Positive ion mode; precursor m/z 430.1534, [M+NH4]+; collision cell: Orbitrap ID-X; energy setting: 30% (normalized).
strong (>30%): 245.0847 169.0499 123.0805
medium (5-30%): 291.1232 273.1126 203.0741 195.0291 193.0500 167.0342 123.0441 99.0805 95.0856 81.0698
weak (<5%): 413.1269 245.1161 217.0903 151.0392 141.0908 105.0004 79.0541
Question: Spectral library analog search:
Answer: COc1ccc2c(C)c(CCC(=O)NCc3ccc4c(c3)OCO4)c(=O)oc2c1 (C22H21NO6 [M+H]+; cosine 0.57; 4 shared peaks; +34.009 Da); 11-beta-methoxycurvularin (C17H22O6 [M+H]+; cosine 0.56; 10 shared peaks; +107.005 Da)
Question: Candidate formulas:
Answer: C18H22FN2O6P (-0.9 ppm), C19H24O8S (+0.9 ppm), C19H22ClFN2O5 (-1.3 ppm), C16H23ClF2N2O6 (-4.1 ppm), C13H26F2O10S (-4.6 ppm); 100 CHNOPSFCl formulas within 5 ppm
Question: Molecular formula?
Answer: C19H24O8S
Question: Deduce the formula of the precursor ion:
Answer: C19H28NO8S+
Question: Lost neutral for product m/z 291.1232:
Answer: C3H9NO3S
Question: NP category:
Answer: Polyketides > Macrolides > Zearalenones
Question: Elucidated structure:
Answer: c1(O)cc(O)cc2c1C(=O)CC(SCC(O)C(=O)O)CCCC(C)OC(=O)C2
Question: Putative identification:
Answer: Sumalarin C
Question: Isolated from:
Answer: Penicillium sumatraense
